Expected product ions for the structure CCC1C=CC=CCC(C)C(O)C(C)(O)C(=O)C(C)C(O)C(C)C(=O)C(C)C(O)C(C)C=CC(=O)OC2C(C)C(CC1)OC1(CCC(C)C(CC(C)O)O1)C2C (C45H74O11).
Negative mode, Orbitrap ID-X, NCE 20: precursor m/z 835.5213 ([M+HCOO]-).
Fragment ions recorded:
(71.0134 0.12)[C3H3O2-] (101.0603 0.29)[C5H9O2-] (113.0604 0.42)[C6H9O2-] (129.0552 0.52)[C6H9O3-] (141.0553 0.17)[C7H9O3-] (185.0812 0.11) (243.1231 0.20) (533.3467 0.36)[C31H49O7-] (545.3828 0.24)[C33H53O6-] (573.3781 1.00)[C34H53O7-]
